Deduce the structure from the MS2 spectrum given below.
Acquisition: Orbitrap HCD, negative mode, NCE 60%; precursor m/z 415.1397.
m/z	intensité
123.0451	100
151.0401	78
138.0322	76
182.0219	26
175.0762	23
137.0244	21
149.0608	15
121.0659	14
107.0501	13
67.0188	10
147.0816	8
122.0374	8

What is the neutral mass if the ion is [M-H]-? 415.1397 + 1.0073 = 416.1470 Da.
Filtering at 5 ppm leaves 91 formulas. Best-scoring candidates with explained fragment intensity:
C20H26F2O5S +0.2 ppm, 100%
C22H24O8 -0.3 ppm, 100%
C18H20F4N4O3 -0.4 ppm, 100%
C12H22F2N6O8 +0.6 ppm, 100%
Fragment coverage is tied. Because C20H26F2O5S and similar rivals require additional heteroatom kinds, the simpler C22H24O8 is chosen (-0.3 ppm; RDBE 11).
Observed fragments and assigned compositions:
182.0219 C8H6O5-, loss of C14H17O3
175.0762 C11H11O2-, loss of C11H12O6
151.0401 C8H7O3-, loss of C14H16O5
138.0322 C7H6O3-, loss of C15H17O5
123.0451 C7H7O2-, loss of C15H16O6
Chemotaxonomic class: Organoheterocyclic compounds > Azaphilones
All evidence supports C22H24O8 with the connectivity Cc1c(O)c(OC)cc(O)c1C(=O)OC1CC2=C(COC(C=CC)=C2)C(=O)C1(C)O.
